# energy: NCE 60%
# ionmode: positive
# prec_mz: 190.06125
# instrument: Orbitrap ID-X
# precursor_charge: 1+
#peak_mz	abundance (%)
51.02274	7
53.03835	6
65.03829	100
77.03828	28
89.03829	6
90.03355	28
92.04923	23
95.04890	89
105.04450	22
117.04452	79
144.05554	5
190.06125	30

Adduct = [M+H]+
Neutral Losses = CH2O2 (formic acid (or H2O + CO)) to 144.05554
Formula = C9H7N3O2
Smiles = O=C(O)c1ncn(-c2ccccc2)n1
